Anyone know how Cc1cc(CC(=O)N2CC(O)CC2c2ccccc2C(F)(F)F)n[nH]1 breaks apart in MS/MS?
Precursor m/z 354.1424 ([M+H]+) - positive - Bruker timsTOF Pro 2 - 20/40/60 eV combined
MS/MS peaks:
(95.0614 72.5)
(123.0562 20.8)
(182.0934 14.4) C8H12N3O2+
(194.0786 16.1)
(214.0847 16.4) C11H11F3N+
(232.0954 27.5) C11H13F3NO+
(354.1431 100.0) C17H19F3N3O2+
Collision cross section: 176.8
